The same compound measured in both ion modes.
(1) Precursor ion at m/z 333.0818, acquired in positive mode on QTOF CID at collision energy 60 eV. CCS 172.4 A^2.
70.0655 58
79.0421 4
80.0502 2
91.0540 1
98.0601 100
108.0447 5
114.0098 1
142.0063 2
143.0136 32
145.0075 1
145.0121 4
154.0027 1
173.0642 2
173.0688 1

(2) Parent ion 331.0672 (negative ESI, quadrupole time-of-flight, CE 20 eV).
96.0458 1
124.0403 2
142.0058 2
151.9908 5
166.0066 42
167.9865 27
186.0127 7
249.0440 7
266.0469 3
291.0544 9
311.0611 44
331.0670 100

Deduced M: 332.0745 from 333.0818 as [M+H]+; 332.0745 from 331.0672 as [M-H]-.
1. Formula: C14H15ClF2N2O3
2. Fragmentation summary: from the [M-H]- precursor, 311.0611 C14H13ClFN2O3-; 291.0544 C14H12ClN2O3-; 249.0440 C12H10ClN2O2-; 186.0127 C8H6ClFNO-; 166.0066 C8H5ClNO-
3. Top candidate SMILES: O=C1CCCC(C(=O)Nc2cccc(Cl)c2OCC(F)F)N1
